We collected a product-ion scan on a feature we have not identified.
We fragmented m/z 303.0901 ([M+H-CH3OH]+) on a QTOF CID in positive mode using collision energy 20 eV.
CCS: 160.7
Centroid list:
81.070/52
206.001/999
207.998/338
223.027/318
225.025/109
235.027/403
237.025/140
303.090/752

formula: C17H19ClN2O3
groups: amide, methoxy, benzene ring, aryl chloride
name: 5-(2-chlorophenyl)-N-[(2-methoxycyclopentyl)methyl]-1,3-oxazole-4-carboxamide
smiles: c1ccc(Cl)c(-c2ocnc2C(=O)NCC2CCCC2OC)c1
